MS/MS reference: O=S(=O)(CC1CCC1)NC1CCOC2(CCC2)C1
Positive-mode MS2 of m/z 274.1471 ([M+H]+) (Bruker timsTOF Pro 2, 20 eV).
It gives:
>30%: 79.056 95.086 125.097 142.123 176.074 206.086 274.147 | 5-30%: 70.066 71.050 81.071 107.085 178.080
